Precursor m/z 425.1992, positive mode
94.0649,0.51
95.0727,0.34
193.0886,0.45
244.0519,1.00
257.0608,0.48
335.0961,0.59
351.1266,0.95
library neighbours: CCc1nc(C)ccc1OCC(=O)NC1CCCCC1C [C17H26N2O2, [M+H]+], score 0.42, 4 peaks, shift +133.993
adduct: [M+H]+
candidate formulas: C22H32O6S (-0.1 ppm), C25H29ClN2O2 (+0.4 ppm), C17H32F4O5S (+3.0 ppm); 69 CHNOPSFCl formulas within 5 ppm
formula: C25H29ClN2O2
groups: methoxy; benzene ring; pyrazole; aryl chloride
name: Cav 2.2 blocker 1
smiles: COc1ccccc1-n1nc(C2CC(C)(C)OC(C)(C)C2)cc1-c1ccc(Cl)cc1
instrument: Orbitrap ID-X
collision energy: 60% (normalized)
